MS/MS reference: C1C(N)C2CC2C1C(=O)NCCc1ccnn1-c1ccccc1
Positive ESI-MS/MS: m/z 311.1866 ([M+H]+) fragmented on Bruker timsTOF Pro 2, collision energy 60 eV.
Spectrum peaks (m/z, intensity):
# DOMINANT
171.093 [C11H11N2+] / 157.077 [C10H9N2+] / 144.081 / 143.071 / 130.066 [C9H8N+] / 79.055 [C6H7+] / 77.039 [C6H5+]
# INTERMEDIATE
156.069 [C10H8N2+] / 129.055 / 127.055 / 119.063 [C7H7N2+] / 118.066 [C8H8N+] / 117.070 / 117.058 [C8H7N+] / 116.052 [C8H6N+] / 115.055 / 104.050 [C7H6N+] / 103.055 / 91.055 [C7H7+]
Collision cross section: 171.7
